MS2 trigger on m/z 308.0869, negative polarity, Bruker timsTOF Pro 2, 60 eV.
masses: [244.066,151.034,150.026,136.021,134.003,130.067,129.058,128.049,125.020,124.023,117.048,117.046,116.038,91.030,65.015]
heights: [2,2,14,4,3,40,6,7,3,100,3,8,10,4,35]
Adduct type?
[M-H]-
Candidate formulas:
C17H15N3OS (+1.9 ppm), C12H10F3N7 (-2.6 ppm), C7H19ClF2N5O2P (+2.8 ppm); 49 CHNOPSFCl formulas within 10 ppm
Best-fit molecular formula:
C17H15N3OS
Precursor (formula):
C17H14N3OS-
Peak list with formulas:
150.026 C7H6N2S-; 130.067 C9H8N-; 124.023 C6H6NS-
What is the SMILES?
c12ccccc1[nH]cc2CC(=O)Nc1sc(C)c(C)c1C#N
